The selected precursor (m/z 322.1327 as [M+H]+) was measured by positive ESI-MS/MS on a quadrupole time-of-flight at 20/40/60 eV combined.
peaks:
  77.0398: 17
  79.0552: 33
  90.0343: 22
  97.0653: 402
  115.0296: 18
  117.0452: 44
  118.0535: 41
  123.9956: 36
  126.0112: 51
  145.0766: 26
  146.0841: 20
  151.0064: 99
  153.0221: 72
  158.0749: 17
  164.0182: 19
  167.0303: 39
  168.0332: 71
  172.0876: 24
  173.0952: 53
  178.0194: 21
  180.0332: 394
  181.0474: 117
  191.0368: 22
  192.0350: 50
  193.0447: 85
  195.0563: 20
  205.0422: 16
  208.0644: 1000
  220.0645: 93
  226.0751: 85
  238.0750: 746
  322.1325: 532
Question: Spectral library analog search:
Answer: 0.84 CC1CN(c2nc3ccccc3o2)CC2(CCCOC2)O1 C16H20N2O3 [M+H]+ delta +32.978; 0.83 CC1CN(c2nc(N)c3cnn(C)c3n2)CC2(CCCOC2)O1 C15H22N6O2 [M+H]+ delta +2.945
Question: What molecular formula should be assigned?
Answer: C16H20ClN3O2
Question: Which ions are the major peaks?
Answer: 238.0750 C11H13ClN3O+, 226.0751 C10H13ClN3O+, 220.0645 C11H11ClN3+, 208.0644 C10H11ClN3+, 180.0332 C8H7ClN3+, 153.0221 C7H6ClN2+, 151.0064 C7H4ClN2+, 97.0653 C6H9O+
Question: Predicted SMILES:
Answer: Cc1c(Cl)cnc(N2CC(C)OC3(CCCOC3)C2)c1C#N
Question: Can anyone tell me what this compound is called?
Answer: 5-chloro-4-methyl-2-{2-methyl-1,8-dioxa-4-azaspiro[5.5]undecan-4-yl}pyridine-3-carbonitrile
